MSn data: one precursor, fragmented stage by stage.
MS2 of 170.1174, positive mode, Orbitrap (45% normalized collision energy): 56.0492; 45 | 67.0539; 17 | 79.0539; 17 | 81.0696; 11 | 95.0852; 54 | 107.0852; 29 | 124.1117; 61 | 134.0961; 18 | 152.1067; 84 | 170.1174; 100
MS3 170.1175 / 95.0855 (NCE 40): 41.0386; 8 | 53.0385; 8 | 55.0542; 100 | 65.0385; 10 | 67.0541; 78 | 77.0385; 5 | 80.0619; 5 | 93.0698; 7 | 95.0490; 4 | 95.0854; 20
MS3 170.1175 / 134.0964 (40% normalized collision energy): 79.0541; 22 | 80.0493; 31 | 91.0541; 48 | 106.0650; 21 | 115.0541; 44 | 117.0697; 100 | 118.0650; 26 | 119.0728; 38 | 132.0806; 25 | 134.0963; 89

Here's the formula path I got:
C9H16NO2+, minus C2H5NO2 gives C7H11+
C9H16NO2+, minus H4O2 gives C9H12N+
adduct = [M+H]+
formula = C9H15NO2
smiles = O=C(O)C1C2CCCC1CNC2
name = 3-azabicyclo[3.3.1]nonane-9-carboxylic acid
